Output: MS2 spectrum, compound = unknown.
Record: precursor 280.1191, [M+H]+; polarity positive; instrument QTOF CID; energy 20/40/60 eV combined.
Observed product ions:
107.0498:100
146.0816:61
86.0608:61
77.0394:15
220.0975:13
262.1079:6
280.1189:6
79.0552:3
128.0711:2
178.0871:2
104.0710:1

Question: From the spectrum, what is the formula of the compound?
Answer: C14H17NO5
Question: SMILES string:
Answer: O=C(O)CC1COCCN1C(=O)Cc1ccc(O)cc1
